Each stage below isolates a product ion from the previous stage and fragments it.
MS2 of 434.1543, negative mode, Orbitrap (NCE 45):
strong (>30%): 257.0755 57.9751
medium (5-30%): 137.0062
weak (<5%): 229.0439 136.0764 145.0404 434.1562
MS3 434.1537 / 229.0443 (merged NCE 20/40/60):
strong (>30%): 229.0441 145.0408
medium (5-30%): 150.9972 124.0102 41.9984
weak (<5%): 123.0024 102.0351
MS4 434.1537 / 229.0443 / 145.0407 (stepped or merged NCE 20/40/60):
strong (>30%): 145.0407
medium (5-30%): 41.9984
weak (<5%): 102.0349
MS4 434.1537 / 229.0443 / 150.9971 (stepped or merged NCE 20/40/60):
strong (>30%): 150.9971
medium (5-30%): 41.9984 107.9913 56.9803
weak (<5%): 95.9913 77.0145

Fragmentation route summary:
C24H24N3O3S-, minus C12H15NO2 gives C12H9N2OS-, minus C6H6 gives C6H3N2OS-
{"adduct": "[M-H]-", "formula": "C24H25N3O3S", "smiles": "COc1ccccc1CCNC(=O)C1CCCc2sc(NC(=O)c3ccccc3)nc21"}
